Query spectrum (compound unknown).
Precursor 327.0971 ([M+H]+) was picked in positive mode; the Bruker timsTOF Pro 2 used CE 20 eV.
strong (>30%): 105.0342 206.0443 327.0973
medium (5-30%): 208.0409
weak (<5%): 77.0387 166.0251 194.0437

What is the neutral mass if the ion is [M+H]+? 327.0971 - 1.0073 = 326.0898 Da.
Taking C18H15FN2OS from the 78 candidates at 10 ppm (+2.8 ppm error, RDBE 12).
Proposed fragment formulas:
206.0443 C11H9FNS+, loss of C7H7NO
105.0342 C7H5O+, loss of C11H11FN2S; benzoyl
These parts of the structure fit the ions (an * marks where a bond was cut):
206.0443 *Cc1nc(-c2ccc(F)cc2)c(C)s1
105.0342 *C(=O)c1ccccc1
Identification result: N-{[4-(4-fluorophenyl)-5-methyl-1,3-thiazol-2-yl]methyl}benzamide (C18H15FN2OS) with SMILES Cc1sc(CNC(=O)c2ccccc2)nc1-c1ccc(F)cc1.
